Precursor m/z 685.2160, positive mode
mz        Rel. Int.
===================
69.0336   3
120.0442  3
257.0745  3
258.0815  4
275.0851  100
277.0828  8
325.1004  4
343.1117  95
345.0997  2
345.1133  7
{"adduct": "[2M+H]+", "formula": "C18H18N2O3S", "groups": "amide; benzene ring", "smiles": "c1(S(C)=O)ccc(NC(=O)c2cccc(NC(=O)C3CC3)c2)cc1", "name": "3-cyclopropaneamido-N-(4-methanesulfinylphenyl)benzamide", "instrument": "Bruker timsTOF Pro 2", "collision_energy": "40 eV", "ccs": "249.4"}
